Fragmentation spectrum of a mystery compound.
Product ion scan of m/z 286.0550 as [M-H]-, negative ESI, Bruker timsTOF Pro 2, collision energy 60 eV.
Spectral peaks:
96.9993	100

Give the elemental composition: C15H13NO3S. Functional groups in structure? carboxylic acid; amide; benzene ring; thiophene. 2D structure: O=C(Nc1sccc1C(=O)O)c1ccc2c(c1)CCC2.
